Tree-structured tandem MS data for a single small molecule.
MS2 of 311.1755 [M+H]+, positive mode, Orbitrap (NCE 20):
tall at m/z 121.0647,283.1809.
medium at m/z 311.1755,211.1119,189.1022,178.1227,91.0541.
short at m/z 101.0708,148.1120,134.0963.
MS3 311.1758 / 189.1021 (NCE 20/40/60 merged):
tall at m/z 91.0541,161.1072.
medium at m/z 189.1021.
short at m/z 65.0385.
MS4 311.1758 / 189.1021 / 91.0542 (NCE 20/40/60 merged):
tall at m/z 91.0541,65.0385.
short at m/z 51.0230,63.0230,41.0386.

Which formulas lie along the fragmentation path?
C19H23N2O2+, minus C8H10O gives C11H13N2O+, minus C4H6N2O gives C7H7+
What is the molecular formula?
C19H22N2O2
Resolved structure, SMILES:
COc1cccc(CN2CCN(Cc3ccccc3)C(=O)C2)c1
